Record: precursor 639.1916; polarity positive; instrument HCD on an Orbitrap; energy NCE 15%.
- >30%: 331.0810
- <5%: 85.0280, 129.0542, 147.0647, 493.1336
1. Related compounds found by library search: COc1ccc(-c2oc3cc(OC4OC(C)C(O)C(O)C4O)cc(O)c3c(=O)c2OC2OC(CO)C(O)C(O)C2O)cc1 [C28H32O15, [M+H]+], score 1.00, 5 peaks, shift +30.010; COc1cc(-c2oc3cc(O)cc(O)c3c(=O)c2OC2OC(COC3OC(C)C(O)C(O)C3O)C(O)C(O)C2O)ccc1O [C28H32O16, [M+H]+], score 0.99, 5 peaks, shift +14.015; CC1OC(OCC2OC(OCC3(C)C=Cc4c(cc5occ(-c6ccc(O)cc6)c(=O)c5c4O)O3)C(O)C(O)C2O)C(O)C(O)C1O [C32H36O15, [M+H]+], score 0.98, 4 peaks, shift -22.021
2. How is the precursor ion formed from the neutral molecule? [M+H]+
3. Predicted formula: C29H34O16
4. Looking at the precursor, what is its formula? C29H35O16+
5. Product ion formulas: 493.1336 C23H25O12+, 331.0810 C17H15O7+
6. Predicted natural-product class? Shikimates and Phenylpropanoids / Flavonoids / Flavonols
7. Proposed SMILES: COc1cc(O)c2c(=O)c(OC3OC(COC4OC(C)C(O)C(O)C4O)C(O)C(O)C3O)c(-c3ccc(OC)c(O)c3)oc2c1
8. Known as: Ombuoside
9. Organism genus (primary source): Gynostemma
